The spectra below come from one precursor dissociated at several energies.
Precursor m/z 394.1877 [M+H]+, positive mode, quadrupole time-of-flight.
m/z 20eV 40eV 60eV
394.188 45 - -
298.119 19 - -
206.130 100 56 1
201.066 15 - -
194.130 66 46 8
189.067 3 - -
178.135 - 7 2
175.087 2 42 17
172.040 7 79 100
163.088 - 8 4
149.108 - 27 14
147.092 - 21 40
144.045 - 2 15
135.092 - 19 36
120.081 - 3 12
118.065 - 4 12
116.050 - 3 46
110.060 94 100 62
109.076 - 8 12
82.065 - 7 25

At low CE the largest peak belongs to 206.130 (C11H16N3O+); by high CE, 172.040 (C10H6NO2+) is largest.
fragments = 298.119 C16H16N3O3+; 206.130 C11H16N3O+; 201.066 C11H9N2O2+; 194.130 C10H16N3O+; 175.087 C10H11N2O+; 172.040 C10H6NO2+; 149.108 C9H13N2+; 147.092 C9H11N2+
formula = C21H23N5O3
smiles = Cc1c(C2C(CNC(=O)c3cccc4ccc(O)nc34)CC(=O)N2C)cnn1C
